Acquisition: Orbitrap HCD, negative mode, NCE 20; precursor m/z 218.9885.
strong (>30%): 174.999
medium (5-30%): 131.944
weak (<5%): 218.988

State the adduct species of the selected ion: [M-H]-
Neutral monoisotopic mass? 219.9961
State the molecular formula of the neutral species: C8H9ClO3S
Q: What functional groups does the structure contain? carboxylic acid; thiophene; aryl chloride
Report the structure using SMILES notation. CC(C)Oc1cc(C(=O)O)sc1Cl
